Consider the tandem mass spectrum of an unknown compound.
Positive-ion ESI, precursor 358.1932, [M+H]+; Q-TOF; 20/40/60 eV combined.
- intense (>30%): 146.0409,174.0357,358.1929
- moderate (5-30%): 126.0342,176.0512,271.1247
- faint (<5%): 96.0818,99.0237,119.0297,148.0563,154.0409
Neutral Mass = 357.1853
Precursor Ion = C20H25FN3O2+
Fragments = 271.1247 C16H16FN2O+, 176.0512 C10H7FNO+, 174.0357 C10H5FNO+, 146.0409 C9H5FN+, 126.0342 C9H4N+
Neutral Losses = C4H9NO (morpholine) to 271.1247
Formula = C20H24FN3O2
Rdbe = 10
Groups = amide, tertiary amine, benzene ring, pyridine, piperidine, morpholine, aryl fluoride
Smiles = O=C(c1cnc2ccc(F)cc2c1)N1CCC(CN2CCOCC2)CC1
